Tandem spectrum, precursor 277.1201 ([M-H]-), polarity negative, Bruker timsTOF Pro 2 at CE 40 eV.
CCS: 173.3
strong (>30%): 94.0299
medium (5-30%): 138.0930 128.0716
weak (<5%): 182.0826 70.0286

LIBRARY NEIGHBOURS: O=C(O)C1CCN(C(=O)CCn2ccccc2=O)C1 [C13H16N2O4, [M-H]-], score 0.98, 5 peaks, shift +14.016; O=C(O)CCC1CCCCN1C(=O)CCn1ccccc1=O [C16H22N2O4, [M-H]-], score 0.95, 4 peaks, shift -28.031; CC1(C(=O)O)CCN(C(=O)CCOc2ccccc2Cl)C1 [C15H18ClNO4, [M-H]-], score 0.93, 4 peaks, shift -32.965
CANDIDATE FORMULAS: C14H18N2O4 (+2.6 ppm), C12H15FN6O (-6.3 ppm), C14H18F4O (-7.2 ppm), C11H22N2O4S (-9.5 ppm); 20 CHNOPSFCl formulas within 10 ppm
FORMULA: C14H18N2O4
PRECURSOR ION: C14H17N2O4-
FRAGMENTS: 182.0826 C9H12NO3-; 138.0930 C8H12NO-; 128.0716 C6H10NO2-; 94.0299 C5H4NO-
RDBE: 7
SMILES: O=C(O)C1CCCN(C(=O)CCn2ccccc2=O)C1
